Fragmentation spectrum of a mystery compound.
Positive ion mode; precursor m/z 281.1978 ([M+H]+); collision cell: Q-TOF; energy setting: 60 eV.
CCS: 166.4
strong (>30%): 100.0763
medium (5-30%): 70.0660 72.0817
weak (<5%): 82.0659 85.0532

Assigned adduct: [M+H]+. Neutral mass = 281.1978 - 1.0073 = 280.1905 Da.
7 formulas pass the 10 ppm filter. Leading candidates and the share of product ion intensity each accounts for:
C11H25FN4O3 -1.9 ppm, 99%
C14H24N4O2 +2.1 ppm, 100%
C12H29N2O3P -3.8 ppm, 99%
C11H28N4O2S -9.9 ppm, 99%
Both C14H24N4O2 and C11H25FN4O3 annotate the same product ions, yet the formula is C14H24N4O2 (+2.1 ppm, RDBE 5).
Here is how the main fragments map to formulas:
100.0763 C5H10NO+, loss of C9H15N3O; methylene-morpholinium
72.0817 C4H10N+, loss of C10H15N3O2
70.0660 C4H8N+, loss of C10H17N3O2
The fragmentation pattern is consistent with COCCC1COCCN1Cc1nnc(C2CC2)n1C, formula C14H24N4O2.
The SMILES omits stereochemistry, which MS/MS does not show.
